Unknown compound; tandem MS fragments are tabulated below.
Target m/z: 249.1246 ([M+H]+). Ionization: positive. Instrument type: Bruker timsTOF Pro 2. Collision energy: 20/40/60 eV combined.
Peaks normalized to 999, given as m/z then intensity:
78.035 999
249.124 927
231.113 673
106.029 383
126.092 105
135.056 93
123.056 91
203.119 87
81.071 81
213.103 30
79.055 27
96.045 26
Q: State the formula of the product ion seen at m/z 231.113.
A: C13H15N2O2+
Q: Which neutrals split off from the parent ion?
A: H2O (water) to 231.113; CH2O2 (formic acid (or H2O + CO)) to 203.119
Q: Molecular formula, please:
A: C13H16N2O3
Q: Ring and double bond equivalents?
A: 7
Q: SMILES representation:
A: CC1CC(C(=O)O)CCN1C(=O)c1ccccn1
